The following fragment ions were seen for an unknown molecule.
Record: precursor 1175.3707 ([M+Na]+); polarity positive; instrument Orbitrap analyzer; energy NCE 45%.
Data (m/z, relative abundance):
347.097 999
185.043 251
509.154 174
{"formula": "C42H72O36", "smiles": "OCC1OC(OC2(COC3(COC4(COC5(COC6(COC7(CO)OC(CO)C(O)C7O)OC(CO)C(O)C6O)OC(CO)C(O)C5O)OC(CO)C(O)C4O)OC(CO)C(O)C3O)OC(CO)C(O)C2O)C(O)C(O)C1O", "name": "1-Kestoheptaose"}
